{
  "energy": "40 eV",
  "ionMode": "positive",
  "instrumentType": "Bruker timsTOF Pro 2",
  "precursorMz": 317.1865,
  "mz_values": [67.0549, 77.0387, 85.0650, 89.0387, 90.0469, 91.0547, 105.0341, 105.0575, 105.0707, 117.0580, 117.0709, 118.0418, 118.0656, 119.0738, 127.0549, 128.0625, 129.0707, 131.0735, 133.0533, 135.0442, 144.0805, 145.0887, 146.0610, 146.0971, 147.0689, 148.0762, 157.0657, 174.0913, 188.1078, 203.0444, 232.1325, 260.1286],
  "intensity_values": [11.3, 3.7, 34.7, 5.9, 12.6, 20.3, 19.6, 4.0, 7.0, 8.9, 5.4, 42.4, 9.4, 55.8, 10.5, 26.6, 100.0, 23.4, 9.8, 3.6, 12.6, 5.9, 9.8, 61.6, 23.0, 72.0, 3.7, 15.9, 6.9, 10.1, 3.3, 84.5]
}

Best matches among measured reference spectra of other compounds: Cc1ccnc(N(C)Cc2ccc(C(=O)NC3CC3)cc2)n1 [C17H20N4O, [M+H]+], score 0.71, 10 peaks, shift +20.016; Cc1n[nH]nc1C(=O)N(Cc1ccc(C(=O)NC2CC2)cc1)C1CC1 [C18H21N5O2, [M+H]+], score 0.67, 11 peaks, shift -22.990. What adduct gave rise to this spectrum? [M+H]+. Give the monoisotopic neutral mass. 316.1787. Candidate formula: C18H24N2O3. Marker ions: 105.0341 = benzoyl, 91.0547 = benzyl/tropylium. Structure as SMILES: CN(Cc1ccc(C(=O)NC2CC2)cc1)C(=O)C1CCOCC1.
